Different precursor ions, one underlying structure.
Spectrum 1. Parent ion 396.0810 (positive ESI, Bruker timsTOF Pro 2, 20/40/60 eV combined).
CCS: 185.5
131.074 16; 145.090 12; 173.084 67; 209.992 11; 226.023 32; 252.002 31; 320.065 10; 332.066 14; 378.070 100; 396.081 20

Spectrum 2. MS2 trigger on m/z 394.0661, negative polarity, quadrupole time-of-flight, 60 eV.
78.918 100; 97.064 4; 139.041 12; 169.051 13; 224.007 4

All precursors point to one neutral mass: 395.0737 from 396.0810 as [M+H]+; 395.0734 from 394.0661 as [M-H]-.
Formula: C18H22BrNO4
Fragments: from the [M-H]- precursor, 224.007 C10H11BrN-, 169.051 C8H9O4-, 139.041 C7H7O3-, 97.064 C6H9O-, 78.918 Br-
Smiles: C1COCCC1(CC(=O)O)C(=O)N1CC(C)(C)c2ccc(Br)cc21
Name: 2-[4-(6-bromo-3,3-dimethyl-2,3-dihydro-1H-indole-1-carbonyl)oxan-4-yl]acetic acid
